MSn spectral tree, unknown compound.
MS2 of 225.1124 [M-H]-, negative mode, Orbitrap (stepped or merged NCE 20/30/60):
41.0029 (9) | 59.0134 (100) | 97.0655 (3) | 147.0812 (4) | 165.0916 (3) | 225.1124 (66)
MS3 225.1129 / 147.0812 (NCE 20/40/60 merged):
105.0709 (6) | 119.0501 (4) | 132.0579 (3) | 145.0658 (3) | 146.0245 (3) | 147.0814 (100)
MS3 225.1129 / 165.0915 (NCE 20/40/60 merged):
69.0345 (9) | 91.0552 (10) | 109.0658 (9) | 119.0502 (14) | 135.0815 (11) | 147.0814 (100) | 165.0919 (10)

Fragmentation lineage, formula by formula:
C12H17O4-, minus C2H6O3 gives C10H11O-
C12H17O4-, minus C2H4O2 gives C10H13O2-
Formula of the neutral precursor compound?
C12H18O4
What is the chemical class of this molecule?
Lipids and lipid-like molecules > Fatty Acyls > Lineolic acids and derivatives
Proper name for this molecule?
12-hydroxyjasmonic acid
Candidate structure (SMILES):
O=C(O)CC1CCC(=O)C1CC=CCCO
